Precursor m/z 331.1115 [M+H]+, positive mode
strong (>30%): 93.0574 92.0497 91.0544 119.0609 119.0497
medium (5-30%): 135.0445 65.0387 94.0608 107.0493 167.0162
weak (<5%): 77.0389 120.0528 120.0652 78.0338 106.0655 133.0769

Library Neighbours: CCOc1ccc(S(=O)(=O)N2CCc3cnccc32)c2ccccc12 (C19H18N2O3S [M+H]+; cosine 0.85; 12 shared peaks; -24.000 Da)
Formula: C17H18N2O3S
Fragments: 119.0609 C7H7N2+; 119.0497 C8H7O+; 93.0574 C6H7N+; 92.0497 C6H6N+; 91.0544 C7H7+
Smiles: O=S(=O)(c1ccc2c(c1)CCO2)N(Cc1ccccn1)C1CC1
Instrument: Bruker timsTOF Pro 2
Collision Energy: 60 eV
Ccs: 174.6
